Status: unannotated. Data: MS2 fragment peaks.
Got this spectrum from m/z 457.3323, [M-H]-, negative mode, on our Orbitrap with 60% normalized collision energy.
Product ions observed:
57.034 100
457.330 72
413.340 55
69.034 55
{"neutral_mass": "458.3396", "precursor_ion": "C29H45O4-", "fragments": "413.340 C28H45O2-, 69.034 C4H5O-, 57.034 C3H5O-", "neutral_losses": "CO2 (carbon dioxide) to 413.340", "formula": "C29H46O4", "rdbe": "7", "class": "Oxosteroids", "groups": "carboxylic acid; ketone; alcohol; steroid-type tetracycle", "name": "Platanic acid", "smiles": "CC(=O)C1CCC2(C(=O)O)CCC3(C)C(CCC4C5(C)CCC(O)C(C)(C)C5CCC43C)C12"}
